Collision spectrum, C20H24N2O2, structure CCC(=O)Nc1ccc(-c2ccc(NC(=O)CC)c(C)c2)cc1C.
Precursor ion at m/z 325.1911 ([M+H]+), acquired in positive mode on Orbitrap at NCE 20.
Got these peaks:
(213.1388 | 4)
(269.1648 | 30)
(307.1807 | 4)
(325.1911 | 100)
